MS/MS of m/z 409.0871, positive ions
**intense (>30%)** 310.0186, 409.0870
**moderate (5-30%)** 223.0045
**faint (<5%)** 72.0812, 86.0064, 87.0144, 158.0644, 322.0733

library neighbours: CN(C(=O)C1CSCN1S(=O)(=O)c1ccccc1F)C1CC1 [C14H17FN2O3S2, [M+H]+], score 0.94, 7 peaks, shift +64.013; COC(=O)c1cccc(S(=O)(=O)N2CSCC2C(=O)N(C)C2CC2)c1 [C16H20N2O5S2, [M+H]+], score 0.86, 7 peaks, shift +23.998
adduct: [M+H]+
formula: C16H19F3N2O3S2
fragments: 310.0186 C11H11F3NO2S2+; 86.0064 C3H4NS+
groups: amide, sulfonamide, thioether, benzene ring, trifluoromethyl
smiles: C(F)(F)(F)c1cc(S(=O)(=O)N2CSCC2C(=O)N(C)C2CC2)ccc1C
instrument: Bruker timsTOF Pro 2
collision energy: 20 eV
ccs: 183.2
